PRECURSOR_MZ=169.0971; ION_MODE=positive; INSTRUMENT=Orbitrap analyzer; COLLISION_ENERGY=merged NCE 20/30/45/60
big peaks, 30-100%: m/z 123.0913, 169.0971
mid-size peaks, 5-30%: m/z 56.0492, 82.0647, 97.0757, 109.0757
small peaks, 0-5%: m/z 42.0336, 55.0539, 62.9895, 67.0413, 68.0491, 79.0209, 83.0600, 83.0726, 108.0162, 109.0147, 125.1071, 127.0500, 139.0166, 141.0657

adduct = [M+H]+
neutral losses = CH2O2 (formic acid (or H2O + CO)) to 123.0913; C2H4O2 (acetic acid) to 109.0757
formula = C8H12N2O2
smiles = Cc1nn(C)c(C)c1CC(=O)O
